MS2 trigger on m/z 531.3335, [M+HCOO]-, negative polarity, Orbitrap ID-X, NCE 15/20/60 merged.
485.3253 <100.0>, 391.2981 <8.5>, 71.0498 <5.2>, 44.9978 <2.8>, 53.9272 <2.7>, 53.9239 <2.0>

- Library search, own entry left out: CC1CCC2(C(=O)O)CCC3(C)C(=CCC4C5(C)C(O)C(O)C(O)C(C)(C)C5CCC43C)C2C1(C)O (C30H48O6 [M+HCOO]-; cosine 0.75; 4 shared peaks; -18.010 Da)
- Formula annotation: C30H46O5
- Which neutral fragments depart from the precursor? CH2O2 (formic acid from the adduct) to 485.3253
- Number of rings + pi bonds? 8
- Record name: 1-oxo-3beta,23-dihydroxyolean-12-en-28-oic acid
- Predicted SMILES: CC12CCC3C(C)(CO)C(O)CC(=O)C3(C)C1CC=C1C3CC(C)(C)CCC3(C(=O)O)CCC12C
- Where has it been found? Juglans regia
